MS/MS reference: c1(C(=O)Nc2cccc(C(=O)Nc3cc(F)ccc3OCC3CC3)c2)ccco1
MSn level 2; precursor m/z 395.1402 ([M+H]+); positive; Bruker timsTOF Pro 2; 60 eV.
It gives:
strong (>30%): 95.013 130.066 158.061 186.056 [C11H8NO2+]
medium (5-30%): 93.034 103.055 115.055 [C9H7+] 131.050 [C9H7O+] 140.050 [C10H6N+] 185.048 214.051
weak (<5%): 77.039 90.034 118.029 143.049 [C10H7O+] 168.045 [C8H7FNO2+]
